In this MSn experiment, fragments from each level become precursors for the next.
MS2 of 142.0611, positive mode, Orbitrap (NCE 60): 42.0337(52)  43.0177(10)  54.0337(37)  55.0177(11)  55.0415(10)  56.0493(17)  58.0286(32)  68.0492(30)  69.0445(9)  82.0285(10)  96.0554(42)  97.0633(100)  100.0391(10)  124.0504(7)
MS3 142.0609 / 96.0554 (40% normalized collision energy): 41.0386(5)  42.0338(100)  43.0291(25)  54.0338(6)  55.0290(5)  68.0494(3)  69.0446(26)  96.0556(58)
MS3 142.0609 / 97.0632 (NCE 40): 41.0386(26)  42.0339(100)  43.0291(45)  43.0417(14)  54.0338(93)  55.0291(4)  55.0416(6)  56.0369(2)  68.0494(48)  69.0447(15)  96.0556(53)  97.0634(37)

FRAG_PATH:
C5H8N3O2+, minus CH2O2 gives C4H6N3+
C5H8N3O2+, minus CHO2 gives C4H7N3+
adduct	[M+H]+
formula	C5H7N3O2
smiles	Cn1nncc1CC(=O)O
